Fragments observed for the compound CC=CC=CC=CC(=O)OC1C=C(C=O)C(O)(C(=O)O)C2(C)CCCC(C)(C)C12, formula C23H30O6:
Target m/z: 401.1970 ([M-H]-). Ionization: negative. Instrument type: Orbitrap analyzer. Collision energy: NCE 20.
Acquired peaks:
<peaks>
• 137.0605, 100 = C8H9O2-
• 219.1384, 18 = C14H19O2-
• 401.1962, 4 = C23H29O6-
</peaks>
